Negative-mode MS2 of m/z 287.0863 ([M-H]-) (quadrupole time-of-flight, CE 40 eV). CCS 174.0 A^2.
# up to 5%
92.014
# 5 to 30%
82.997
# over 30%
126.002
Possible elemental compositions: C15H16N2O2S (+1.1 ppm), C11H19ClF2O4 (-1.4 ppm), C16H17O3P (+7.1 ppm), C8H16F3N4O2P (-9.4 ppm); 44 CHNOPSFCl formulas within 10 ppm. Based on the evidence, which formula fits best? C15H16N2O2S. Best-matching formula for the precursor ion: C15H15N2O2S-. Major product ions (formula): 126.002 C5H4NOS-, 82.997 C4H3S-. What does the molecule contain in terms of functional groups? amide; benzene ring; thiophene. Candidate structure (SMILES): CCc1cc(NC(=O)c2ccc(C(N)=O)s2)ccc1C.
